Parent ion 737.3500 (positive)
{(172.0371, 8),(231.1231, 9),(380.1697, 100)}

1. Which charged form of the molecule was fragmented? [2M+Na]+
2. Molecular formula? C18H23N5O3
3. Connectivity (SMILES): COC1CC(c2nc(C3CC3)n[nH]2)N(C(=O)Cn2ccc(C)cc2=O)C1
4. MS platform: Bruker timsTOF Pro 2
5. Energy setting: 60 eV
6. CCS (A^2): 260.4
